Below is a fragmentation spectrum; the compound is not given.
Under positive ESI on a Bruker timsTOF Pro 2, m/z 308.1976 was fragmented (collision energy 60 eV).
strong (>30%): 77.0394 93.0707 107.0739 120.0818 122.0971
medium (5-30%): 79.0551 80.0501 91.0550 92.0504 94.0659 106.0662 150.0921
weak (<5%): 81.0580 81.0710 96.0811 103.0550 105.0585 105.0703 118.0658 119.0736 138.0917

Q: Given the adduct [M+H]+, what is the neutral mass? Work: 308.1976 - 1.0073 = 307.1903 Da.
Of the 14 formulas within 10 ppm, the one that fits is C16H25N3O3 (+2.4 ppm, RDBE 6).
Annotated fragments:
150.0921 C9H12NO+, loss of C7H14N2O2
122.0971 C8H12N+, loss of C8H14N2O3
120.0818 C8H10N+, loss of C8H16N2O3
107.0739 C7H9N+, loss of C9H17N2O3
106.0662 C7H8N+, loss of C9H18N2O3
94.0659 C6H8N+, loss of C10H18N2O3
92.0504 C6H6N+, loss of C10H20N2O3
91.0550 C7H7+, loss of C9H19N3O3
79.0551 C6H7+, loss of C10H19N3O3
Which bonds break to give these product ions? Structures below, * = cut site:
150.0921 *Cc1c(C)cc(C)nc1OC
122.0971 *Cc1c(C)cc(C)nc1*
120.0818 *Cc1c(C)cc(C)nc1*
107.0739 *c1nc(C)cc(C)c1*
All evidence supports C16H25N3O3 with the connectivity COc1nc(C)cc(C)c1CN1CCCC(O)(CC(N)=O)C1.
